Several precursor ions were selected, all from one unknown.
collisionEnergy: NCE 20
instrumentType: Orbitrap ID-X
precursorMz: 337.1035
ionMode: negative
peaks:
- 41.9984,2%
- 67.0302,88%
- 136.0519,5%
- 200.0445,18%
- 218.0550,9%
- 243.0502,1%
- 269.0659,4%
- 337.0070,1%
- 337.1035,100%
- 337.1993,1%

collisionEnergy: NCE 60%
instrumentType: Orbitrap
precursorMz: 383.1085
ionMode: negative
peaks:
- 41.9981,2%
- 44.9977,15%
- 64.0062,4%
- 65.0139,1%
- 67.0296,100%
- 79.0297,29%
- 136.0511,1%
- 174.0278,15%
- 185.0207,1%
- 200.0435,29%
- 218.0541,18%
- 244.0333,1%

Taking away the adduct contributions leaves 338.1108 from 337.1035 as [M-H]-, 338.1103 from 383.1085 as [M+HCOO]-.
formula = C14H13F3N6O
fragments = from the [M-H]- precursor, 269.0659 C11H8F3N4O-; 200.0445 C8H5F3N3-; 136.0519 C6H6N3O-; 67.0302 C3H3N2-
smiles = Cn1nc(C(F)(F)F)c2cc(C(=O)NCCn3cccn3)cnc21
